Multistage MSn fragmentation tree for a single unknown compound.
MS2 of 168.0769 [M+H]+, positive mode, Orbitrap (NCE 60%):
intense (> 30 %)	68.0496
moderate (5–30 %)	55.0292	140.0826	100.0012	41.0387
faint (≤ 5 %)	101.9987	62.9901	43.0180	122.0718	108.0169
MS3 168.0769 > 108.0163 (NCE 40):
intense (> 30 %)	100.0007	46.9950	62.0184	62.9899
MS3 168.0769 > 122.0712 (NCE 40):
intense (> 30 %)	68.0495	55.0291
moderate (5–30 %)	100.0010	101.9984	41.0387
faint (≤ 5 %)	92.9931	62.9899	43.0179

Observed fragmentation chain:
C7H10N3O2+ -(CH2O2)-> C6H8N3+
1. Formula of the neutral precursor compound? C7H9N3O2
2. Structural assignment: [nH]1nc(C2CC2)nc1CC(=O)O
